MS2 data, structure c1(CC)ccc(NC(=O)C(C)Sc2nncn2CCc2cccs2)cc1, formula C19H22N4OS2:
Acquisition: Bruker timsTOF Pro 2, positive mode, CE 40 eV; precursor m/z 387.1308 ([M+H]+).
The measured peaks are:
1) 77.0389  4 C6H5+
2) 111.0270  100 C6H7S+
3) 113.0228  5
4) 120.0815  5 C8H10N+
5) 148.0760  7 C9H10NO+
6) 148.1128  10 C10H14N+
Collision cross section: 195.2
